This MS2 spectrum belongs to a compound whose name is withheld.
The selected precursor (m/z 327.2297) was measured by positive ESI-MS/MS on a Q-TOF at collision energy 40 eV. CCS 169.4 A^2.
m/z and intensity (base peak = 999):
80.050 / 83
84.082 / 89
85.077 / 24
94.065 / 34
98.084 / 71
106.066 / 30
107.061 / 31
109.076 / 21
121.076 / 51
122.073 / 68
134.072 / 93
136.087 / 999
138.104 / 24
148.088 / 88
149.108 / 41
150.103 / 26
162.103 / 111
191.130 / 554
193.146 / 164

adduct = [M+H]+
formula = C18H26N6
smiles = CC(c1ccncc1)N(C)Cc1cnc(N2CCN(C)CC2)nc1
name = methyl({[2-(4-methylpiperazin-1-yl)pyrimidin-5-yl]methyl})[1-(pyridin-4-yl)ethyl]amine
